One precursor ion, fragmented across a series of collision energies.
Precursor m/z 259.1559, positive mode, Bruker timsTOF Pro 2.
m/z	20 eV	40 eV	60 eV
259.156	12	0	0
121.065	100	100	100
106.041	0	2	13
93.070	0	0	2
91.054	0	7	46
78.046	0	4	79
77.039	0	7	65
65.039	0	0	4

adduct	[M+H]+
fragments	121.065 C8H9O+; 106.041 C5H4N3+; 91.054 C7H7+; 78.046 C6H6+; 77.039 C6H5+
formula	C14H18N4O
name	5-cyclopropyl-N-[(4-methoxyphenyl)methyl]-4-methyl-4H-1,2,4-triazol-3-amine
smiles	O(C)c1ccc(CNc2nnc(C3CC3)n2C)cc1
